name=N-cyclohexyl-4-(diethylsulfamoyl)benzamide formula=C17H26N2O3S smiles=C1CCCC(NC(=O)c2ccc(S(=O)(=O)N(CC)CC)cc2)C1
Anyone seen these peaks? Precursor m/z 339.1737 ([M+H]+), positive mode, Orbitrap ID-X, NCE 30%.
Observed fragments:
+ up to 5% | 240.0690 [C11H14NO3S+] 136.0424 [C4H10NO2S+] 105.0328 [C7H5O+] 58.0648 [C3H8N+] 55.0540 [C4H7+]
++ 5 to 30% | 83.0850 [C6H11+] 72.0803 [C4H10N+]
+++ over 30% | 339.1735 [C17H27N2O3S+] 257.0955 [C11H17N2O3S+]
